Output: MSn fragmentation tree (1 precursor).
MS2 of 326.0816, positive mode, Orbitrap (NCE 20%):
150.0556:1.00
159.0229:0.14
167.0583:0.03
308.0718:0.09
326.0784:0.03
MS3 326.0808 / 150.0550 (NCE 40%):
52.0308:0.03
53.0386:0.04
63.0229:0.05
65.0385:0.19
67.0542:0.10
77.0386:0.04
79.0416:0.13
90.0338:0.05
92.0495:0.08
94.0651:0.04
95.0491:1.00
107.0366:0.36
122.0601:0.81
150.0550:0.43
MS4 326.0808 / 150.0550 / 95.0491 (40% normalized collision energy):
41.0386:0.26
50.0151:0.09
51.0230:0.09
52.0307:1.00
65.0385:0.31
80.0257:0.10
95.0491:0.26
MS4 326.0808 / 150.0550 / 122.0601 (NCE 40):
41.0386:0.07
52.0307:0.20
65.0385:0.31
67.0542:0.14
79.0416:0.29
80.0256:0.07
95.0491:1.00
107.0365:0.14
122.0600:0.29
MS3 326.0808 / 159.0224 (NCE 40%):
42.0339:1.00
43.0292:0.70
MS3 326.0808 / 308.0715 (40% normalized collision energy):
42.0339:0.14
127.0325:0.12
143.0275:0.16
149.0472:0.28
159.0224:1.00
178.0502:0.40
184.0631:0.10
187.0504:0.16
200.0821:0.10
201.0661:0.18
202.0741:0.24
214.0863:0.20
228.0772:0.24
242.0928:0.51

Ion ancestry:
C13H16N3O5S+, minus C5H8N2O3S gives C8H8NO2+, minus C2HNO gives C6H7O+
C13H16N3O5S+, minus C5H8N2O3S gives C8H8NO2+, minus CO gives C7H8NO+
C13H16N3O5S+, minus C8H9NO3 gives C5H7N2O2S+
C13H16N3O5S+, minus H2O gives C13H14N3O4S+
1. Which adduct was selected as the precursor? [M+H]+
2. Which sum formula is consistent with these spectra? C13H15N3O5S
3. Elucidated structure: COc1ccc(C(=O)O)c(NS(=O)(=O)c2cn(C)nc2C)c1
